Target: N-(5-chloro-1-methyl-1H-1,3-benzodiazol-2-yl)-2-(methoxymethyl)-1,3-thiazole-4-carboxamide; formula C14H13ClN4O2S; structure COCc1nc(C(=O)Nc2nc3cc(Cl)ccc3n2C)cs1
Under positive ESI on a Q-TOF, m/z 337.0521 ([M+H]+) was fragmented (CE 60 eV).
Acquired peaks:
intense, above 30% of base peak: [98.007 [C4H4NS+] 156.012 [C6H6NO2S+] 173.059 180.033 [C8H7ClN3+] 181.041 193.004 208.028 [C9H7ClN3O+] 242.036]
moderate, 5-30%: [153.022 [C7H6ClN2+] 165.022 166.030 191.026 207.021 217.041 272.047 [C13H10N3O2S+]]
CCS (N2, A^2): 177.1
